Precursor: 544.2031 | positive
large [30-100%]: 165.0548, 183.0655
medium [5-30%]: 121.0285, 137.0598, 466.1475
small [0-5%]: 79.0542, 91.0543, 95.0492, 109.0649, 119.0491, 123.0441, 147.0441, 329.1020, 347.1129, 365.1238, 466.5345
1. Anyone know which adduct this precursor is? [M+NH4]+
2. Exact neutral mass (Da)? 526.1686
3. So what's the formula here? C24H30O13
4. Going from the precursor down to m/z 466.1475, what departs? C2H8NO2
5. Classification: Hydrolyzable tannins
6. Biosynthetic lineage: Terpenoids; Monoterpenoids
7. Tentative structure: COc1ccc(C(=O)OC2C3C=COC(OC4OC(CO)C(O)C(O)C4O)C3C3(CO)OC23)cc1OC
8. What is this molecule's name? 6-O-Veratroylcatalpol
9. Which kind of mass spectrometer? Orbitrap ID-X
10. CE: NCE 20
